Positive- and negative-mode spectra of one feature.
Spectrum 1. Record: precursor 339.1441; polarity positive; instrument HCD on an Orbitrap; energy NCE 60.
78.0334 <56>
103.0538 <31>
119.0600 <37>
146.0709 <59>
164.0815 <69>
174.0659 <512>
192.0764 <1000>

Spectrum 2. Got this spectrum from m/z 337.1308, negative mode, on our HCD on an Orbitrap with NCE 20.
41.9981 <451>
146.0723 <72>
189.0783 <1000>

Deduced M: 338.1368 from 339.1441 as [M+H]+; 338.1381 from 337.1308 as [M-H]-.
Formula	C18H18N4O3
Fragments	from the [M-H]- precursor, 189.0783 C9H9N4O-, 146.0723 C8H8N3-, 41.9981 CNO-
Smiles	Cc1cc(C)n2ncc(C(=O)NCC(C(=O)O)c3ccccc3)c2n1
Name	3-({5,7-dimethylpyrazolo[1,5-a]pyrimidin-3-yl}formamido)-2-phenylpropanoic acid
